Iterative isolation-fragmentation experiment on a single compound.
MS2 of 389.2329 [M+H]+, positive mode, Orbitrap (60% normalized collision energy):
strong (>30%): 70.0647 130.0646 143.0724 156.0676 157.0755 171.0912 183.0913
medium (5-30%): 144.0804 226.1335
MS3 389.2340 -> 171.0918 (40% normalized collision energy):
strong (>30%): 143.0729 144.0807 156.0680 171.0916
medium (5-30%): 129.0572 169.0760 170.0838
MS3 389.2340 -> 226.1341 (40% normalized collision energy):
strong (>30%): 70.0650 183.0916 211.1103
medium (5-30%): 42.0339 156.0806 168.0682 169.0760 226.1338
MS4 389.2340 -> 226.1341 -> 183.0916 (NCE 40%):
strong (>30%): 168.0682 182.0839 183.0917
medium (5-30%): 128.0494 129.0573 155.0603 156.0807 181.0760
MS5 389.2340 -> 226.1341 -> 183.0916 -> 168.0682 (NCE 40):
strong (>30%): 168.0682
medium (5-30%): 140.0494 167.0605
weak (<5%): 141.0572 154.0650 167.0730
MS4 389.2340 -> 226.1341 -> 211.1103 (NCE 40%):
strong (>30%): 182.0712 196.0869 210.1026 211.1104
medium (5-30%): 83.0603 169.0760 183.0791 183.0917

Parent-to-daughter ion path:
C24H29N4O+ -(C13H18N2O)-> C11H11N2+
C24H29N4O+ -(C10H13NO)-> C14H16N3+ -(C2H5N)-> C12H11N2+ -(CH3)-> C11H8N2+
C24H29N4O+ -(C10H13NO)-> C14H16N3+ -(CH3)-> C13H13N3+
- Formula: C24H28N4O
- Identify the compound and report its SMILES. Cc1cc(C)c(NC(=O)CN2CCN(c3ccnc4ccccc34)CC2)c(C)c1
